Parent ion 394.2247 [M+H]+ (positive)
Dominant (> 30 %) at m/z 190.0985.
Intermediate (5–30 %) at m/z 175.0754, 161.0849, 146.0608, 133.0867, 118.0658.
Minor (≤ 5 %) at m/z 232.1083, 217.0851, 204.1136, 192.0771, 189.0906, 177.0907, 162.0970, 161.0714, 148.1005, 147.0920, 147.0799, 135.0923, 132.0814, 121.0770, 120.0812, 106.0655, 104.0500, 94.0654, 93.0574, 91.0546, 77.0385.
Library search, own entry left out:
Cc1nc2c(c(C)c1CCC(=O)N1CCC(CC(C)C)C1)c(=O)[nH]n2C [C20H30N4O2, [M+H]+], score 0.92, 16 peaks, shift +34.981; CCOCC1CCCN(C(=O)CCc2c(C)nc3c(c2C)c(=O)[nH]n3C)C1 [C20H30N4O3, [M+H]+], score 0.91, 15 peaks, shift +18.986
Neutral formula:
C22H27N5O2
Functional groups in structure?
amide; aniline nitrogen; benzene ring; pyridine; pyrrolidine; pyrazole
Structure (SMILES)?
Cc1nc2c(c(C)c1CCC(=O)N1CCC(Nc3ccccc3)C1)c(=O)[nH]n2C
Instrument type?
Bruker timsTOF Pro 2
Energy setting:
60 eV
Collision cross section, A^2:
188.4
